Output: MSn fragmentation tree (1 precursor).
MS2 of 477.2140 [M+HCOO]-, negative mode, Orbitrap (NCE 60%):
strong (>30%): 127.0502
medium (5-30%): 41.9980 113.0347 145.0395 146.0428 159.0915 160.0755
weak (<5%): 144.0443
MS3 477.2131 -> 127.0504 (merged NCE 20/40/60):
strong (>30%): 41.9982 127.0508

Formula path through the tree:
C26H29N4O5- -(C21H22N2O3)-> C5H7N2O2-
Formula	C25H28N4O3
Smiles	c12ccccc1[nH]cc2CCNC(=O)C(CC)NC(=O)c1cc2cc(OC)ccc2n1C
